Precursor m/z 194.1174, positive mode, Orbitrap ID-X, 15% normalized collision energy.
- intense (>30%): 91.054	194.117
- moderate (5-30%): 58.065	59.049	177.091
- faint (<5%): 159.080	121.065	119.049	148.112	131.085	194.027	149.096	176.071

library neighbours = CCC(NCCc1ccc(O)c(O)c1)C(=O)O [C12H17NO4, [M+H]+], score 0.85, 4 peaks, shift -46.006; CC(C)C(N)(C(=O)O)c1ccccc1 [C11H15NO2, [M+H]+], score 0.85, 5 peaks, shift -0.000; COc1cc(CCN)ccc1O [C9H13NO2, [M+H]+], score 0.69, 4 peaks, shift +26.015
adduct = [M+H]+
neutral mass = 193.1103
formula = C11H15NO2
fragments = 91.054 C7H7+, 59.049 C3H7O+, 58.065 C3H8N+
groups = carboxylic acid; primary amine; benzene ring
smiles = CC(C)(C(=O)O)C(N)c1ccccc1
name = 3-amino-2,2-dimethyl-3-phenylpropanoic acid
